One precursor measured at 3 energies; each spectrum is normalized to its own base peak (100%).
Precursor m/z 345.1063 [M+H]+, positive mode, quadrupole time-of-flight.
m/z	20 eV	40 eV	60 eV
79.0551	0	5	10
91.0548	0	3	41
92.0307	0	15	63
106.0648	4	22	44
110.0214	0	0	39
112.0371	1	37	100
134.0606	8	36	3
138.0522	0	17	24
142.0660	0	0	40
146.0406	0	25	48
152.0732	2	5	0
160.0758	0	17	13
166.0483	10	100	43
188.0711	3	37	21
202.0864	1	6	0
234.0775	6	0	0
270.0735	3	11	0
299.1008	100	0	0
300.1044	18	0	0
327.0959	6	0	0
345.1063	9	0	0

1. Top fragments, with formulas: 299.1008 C14H14F3N2O2+; 270.0735 C13H11F3NO2+; 188.0711 C11H10NO2+; 166.0483 C6H7F3NO+; 160.0758 C10H10NO+; 110.0214 C3H3F3N+; 92.0307 C3H4F2N+
2. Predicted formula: C15H15F3N2O4
3. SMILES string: C1(C(=O)Nc2cccc(CC(=O)O)c2)CC(=O)N(CC(F)(F)F)C1
4. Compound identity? 2-{3-[5-oxo-1-(2,2,2-trifluoroethyl)pyrrolidine-3-amido]phenyl}acetic acid
